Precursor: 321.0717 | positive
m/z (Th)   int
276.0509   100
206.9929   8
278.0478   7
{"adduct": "[M+H]+", "formula": "C12H14F2N2O4S", "smiles": "NC(=O)C1CCCN1S(=O)(=O)c1ccccc1OC(F)F", "instrument": "Bruker timsTOF Pro 2", "collision_energy": "20 eV", "ccs": "158.7"}
